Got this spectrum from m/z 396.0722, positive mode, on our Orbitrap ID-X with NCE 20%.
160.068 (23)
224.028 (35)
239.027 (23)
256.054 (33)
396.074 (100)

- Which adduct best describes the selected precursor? [M+H]+
- Formulas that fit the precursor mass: C18H13ClF3N3O2 (+0.2 ppm), C21H12ClF2N3O (+3.1 ppm), C12H24Cl2NO7P (-4.6 ppm); 92 CHNOPSFCl formulas within 5 ppm
- Formula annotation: C18H13ClF3N3O2
- Precursor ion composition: C18H14ClF3N3O2+
- Main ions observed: 256.054 C12H12ClFNO2+; 239.027 C12H9ClFO2+; 224.028 C11H8ClFNO+
- Compound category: Pyrimidines and pyrimidine derivatives
- Annotation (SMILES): COC(=O)C1=C(C)NC(c2ncc(F)cc2F)=NC1c1ccc(F)cc1Cl
- Identified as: Bay 41-4109 racemate
